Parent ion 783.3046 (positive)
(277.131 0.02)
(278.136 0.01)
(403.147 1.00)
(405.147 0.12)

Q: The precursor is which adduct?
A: [2M+Na]+
Q: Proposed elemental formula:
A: C19H25FN2O3S
Q: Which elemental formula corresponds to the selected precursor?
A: C38H50F2N4NaO6S2+
Q: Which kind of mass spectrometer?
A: Bruker timsTOF Pro 2
Q: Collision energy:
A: 60 eV
Q: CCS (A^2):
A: 265.9
